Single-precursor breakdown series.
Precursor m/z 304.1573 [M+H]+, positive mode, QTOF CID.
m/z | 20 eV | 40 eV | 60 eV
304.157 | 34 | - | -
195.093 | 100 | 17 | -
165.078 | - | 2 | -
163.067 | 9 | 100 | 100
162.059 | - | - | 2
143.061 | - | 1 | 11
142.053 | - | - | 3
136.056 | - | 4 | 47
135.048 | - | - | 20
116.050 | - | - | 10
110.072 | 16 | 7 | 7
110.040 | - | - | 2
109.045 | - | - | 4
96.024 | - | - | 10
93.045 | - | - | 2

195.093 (C10H12FN2O+) rules the low-energy spectrum, and 163.067 (C9H8FN2+) rules the high-energy one.
fragments: 195.093 C10H12FN2O+; 163.067 C9H8FN2+; 143.061 C9H7N2+; 136.056 C8H7FN+; 135.048 C8H6FN+; 110.072 C5H8N3+
formula: C15H18FN5O
smiles: COC1CC(c2nnc3n2CCC3)N(c2ncccc2F)C1
